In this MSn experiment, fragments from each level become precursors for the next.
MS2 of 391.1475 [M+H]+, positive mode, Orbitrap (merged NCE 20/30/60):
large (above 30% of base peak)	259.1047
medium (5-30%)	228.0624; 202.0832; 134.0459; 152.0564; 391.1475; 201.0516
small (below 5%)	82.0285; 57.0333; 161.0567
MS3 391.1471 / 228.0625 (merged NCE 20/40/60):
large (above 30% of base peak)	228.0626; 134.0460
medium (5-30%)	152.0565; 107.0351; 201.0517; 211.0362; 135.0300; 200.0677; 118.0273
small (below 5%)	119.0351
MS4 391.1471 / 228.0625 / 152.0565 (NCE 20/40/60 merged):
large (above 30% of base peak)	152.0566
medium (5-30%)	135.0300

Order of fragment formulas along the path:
C15H19N8O5+, minus C6H13NO4 gives C9H6N7O+
{"formula": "C15H18N8O5", "smiles": "CNC(=O)c1cnn(-c2nc(N)c3ncn(C4OC(CO)C(O)C4O)c3n2)c1", "name": "Regadenoson"}
